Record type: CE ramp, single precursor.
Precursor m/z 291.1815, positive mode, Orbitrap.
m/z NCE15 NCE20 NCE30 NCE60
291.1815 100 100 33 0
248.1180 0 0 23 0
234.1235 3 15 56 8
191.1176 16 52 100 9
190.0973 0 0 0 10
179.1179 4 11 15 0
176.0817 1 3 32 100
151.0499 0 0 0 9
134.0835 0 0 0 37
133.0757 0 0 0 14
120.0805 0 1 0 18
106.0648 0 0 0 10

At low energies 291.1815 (C15H23N4O2+) dominates the spectrum; 176.0817 (C9H10N3O+) does so at high energies.
1. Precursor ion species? [M+H]+
2. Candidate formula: C15H22N4O2
3. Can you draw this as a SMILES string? CC1CN(c2ccc(CNC(=O)NC3CC3)cn2)CCO1
